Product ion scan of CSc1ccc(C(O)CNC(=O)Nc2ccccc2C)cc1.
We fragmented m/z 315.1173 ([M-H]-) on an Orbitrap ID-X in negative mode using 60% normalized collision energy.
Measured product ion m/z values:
Ion m/z,Relative intensity,annotation
165.024,22,C8H7NOS-
164.017,45,C8H6NOS-
137.006,3,C7H5OS-
109.011,19,C6H5S-
106.066,29,C7H8N-
41.998,100,CNO-
